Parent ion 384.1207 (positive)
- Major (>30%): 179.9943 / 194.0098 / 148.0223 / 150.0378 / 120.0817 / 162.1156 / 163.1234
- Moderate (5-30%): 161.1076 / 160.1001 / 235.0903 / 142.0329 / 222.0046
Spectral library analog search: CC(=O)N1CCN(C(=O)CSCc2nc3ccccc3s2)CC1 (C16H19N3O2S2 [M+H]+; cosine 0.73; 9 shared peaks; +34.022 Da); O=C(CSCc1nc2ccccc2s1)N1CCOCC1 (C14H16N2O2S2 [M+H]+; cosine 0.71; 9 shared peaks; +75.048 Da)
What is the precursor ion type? [M+H]+
MONOISOTOPIC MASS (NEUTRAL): 383.1126
Formula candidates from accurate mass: C15H24F2NO4PS (+0.7 ppm), C20H21N3OS2 (+2.1 ppm), C11H22Cl2F3N5O2 (+8.2 ppm); 132 CHNOPSFCl formulas within 10 ppm
Which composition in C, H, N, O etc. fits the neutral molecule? C20H21N3OS2
Exercise: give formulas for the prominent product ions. 194.0098 C9H8NS2+, 179.9943 C8H6NS2+, 148.0223 C8H6NS+
Which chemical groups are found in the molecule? amide; aniline nitrogen; thioether; benzene ring; piperazine; thiazole
Report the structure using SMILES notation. O=C(CSCc1nc2ccccc2s1)N1CCN(c2ccccc2)CC1
Which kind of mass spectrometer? Bruker timsTOF Pro 2
Collision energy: 40 eV
CCS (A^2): 194.8
